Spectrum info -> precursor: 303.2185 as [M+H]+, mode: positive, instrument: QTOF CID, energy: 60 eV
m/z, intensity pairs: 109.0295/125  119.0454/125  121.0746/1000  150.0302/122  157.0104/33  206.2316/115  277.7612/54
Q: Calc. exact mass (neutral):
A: 302.2107
Q: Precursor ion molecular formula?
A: C17H27N4O+
Q: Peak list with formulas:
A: 121.0746 C7H9N2+; 119.0454 C6H5N3+
Q: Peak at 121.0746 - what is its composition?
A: C7H9N2+
Q: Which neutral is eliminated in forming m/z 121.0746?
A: C10H18N2O
Q: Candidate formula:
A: C17H26N4O
Q: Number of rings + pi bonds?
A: 7
Q: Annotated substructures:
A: amide, primary amine, pyrazole
Q: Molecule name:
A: 6-amino-N-[(4-cyclobutyl-1-methyl-1H-pyrazol-5-yl)methyl]bicyclo[3.2.0]heptane-3-carboxamide
Q: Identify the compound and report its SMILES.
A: Cn1ncc(C2CCC2)c1CNC(=O)C1CC2CC(N)C2C1
